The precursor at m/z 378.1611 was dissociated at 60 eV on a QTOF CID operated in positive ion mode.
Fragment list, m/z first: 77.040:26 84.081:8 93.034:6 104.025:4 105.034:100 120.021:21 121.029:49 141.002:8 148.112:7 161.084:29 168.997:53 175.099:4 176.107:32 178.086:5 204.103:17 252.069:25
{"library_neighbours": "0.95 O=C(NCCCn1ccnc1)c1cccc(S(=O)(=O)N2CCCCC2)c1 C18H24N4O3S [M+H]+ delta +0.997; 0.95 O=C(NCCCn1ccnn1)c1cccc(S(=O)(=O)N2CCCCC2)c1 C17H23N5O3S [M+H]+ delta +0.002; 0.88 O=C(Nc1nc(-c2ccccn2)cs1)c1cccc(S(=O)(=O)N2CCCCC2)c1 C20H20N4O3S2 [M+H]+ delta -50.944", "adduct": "[M+H]+", "candidate_formulas": "C13H23N5O8 (-2.2 ppm), C17H23N5O3S (+4.4 ppm), C12H24ClN9OS (+6.7 ppm), C19H24ClN3O3 (+8.5 ppm); 90 CHNOPSFCl formulas within 10 ppm", "formula": "C17H23N5O3S", "precursor_ion": "C17H24N5O3S+", "fragments": "252.069 C12H14NO3S+, 168.997 C7H5O3S+, 105.034 C7H5O+, 84.081 C5H10N+, 77.040 C6H5+", "diagnostic_ions": "105.034 = benzoyl; 84.081 = tetrahydropyridinium (piperidine type); 77.040 = phenyl", "smiles": "O=C(NCCCn1cncn1)c1cccc(S(=O)(=O)N2CCCCC2)c1"}
